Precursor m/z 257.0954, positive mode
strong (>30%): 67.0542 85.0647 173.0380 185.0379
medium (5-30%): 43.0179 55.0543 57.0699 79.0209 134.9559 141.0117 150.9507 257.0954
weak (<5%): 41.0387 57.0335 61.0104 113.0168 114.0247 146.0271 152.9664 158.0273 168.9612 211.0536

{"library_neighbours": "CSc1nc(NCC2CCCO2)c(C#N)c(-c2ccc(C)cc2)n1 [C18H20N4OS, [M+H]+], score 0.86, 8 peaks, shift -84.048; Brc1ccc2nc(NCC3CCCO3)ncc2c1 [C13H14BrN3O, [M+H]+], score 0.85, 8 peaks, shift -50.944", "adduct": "[M+H]+", "neutral_mass": "256.0882", "formula": "C11H16N2O3S", "diagnostic_ions": "57.0699 = butyl cation", "smiles": "COC(=O)c1sc(NCC2CCCO2)nc1C", "instrument": "Orbitrap ID-X", "collision_energy": "45% (normalized)"}
